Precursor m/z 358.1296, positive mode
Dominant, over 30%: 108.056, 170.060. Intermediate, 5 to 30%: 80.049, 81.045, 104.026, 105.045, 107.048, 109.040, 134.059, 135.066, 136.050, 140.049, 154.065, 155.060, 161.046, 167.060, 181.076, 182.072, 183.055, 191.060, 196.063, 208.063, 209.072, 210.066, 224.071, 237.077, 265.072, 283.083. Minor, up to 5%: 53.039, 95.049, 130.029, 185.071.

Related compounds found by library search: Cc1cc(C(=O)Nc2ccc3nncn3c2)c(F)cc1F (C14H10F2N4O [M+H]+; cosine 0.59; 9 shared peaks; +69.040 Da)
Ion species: [M+H]+
Formulas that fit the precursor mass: C12H16F5N5O2 (-0.3 ppm), C13H25Cl2N3O4 (+0.3 ppm), C20H15N5O2 (-0.7 ppm), C14H21Cl2N7 (-3.4 ppm), C9H18ClF2N9O2 (-4.7 ppm); 37 CHNOPSFCl formulas within 5 ppm
What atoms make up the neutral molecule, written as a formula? C20H15N5O2
Which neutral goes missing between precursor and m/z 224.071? C6H6N4
Canonical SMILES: c1ccc(C(=O)Nc2ccc3nncn3c2)cc1C(=O)Nc1ccccc1
Instrument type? Orbitrap ID-X
Which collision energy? NCE 60%
